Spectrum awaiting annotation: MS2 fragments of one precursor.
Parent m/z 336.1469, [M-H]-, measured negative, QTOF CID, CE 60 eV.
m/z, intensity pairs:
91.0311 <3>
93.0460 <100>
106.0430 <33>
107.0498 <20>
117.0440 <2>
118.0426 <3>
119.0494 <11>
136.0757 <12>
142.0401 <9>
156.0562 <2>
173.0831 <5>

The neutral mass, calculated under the [M-H]- assumption, is 336.1469 + 1.0073 = 337.1542 Da.
38 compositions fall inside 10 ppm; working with C18H19N5O2 (+0.9 ppm; RDBE 12).
Fragment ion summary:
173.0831 C9H9N4-, loss of C9H9NO2
142.0401 C8H4N3-, loss of C10H14N2O2
136.0757 C8H10NO-, loss of C10H8N4O
119.0494 C8H7O-, loss of C10H11N5O
107.0498 C7H7O-, loss of C11H11N5O
106.0430 C5H4N3-, loss of C13H14N2O2
In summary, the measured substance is Cc1cc(NC(=O)NCCc2cccc(O)c2)n(-c2ccccn2)n1, of composition C18H19N5O2.
